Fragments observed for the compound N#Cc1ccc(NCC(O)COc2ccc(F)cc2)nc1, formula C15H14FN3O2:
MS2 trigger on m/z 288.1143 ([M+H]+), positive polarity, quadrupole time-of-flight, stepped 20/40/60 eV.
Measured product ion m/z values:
m/z & I % & Annotation \\
76.0181 & 10.0 & C5H2N+ \\
95.0293 & 29.8 & C6H4F+ \\
97.0450 & 9.8 & C6H6F+ \\
103.0293 & 57.2 & C6H3N2+ \\
105.0450 & 15.1 & C6H5N2+ \\
132.0562 & 100.0 & C7H6N3+ \\
144.0562 & 39.3 &  \\
151.0563 & 18.4 & C9H8FO+ \\
158.0719 & 27.9 &  \\
176.0825 & 46.7 &  \\
270.1045 & 26.2 & C15H13FN3O+ \\
288.1150 & 45.9 & C15H15FN3O2+ \\
Collision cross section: 171.7
